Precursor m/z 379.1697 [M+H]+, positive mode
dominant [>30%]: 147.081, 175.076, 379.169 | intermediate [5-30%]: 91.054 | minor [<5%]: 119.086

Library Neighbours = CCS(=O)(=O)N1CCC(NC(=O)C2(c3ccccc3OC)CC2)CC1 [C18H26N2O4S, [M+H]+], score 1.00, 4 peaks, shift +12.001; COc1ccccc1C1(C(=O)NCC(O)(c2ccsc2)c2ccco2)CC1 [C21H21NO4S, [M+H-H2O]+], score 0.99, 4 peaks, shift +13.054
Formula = C19H26N2O4S
Fragments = 175.076 C11H11O2+; 147.081 C10H11O+; 91.054 C7H7+
Smiles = COc1ccccc1C1(C(=O)NC2CCN(S(=O)(=O)C3CC3)CC2)CC1
Instrument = Bruker timsTOF Pro 2
Collision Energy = 20 eV
Ccs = 186.4
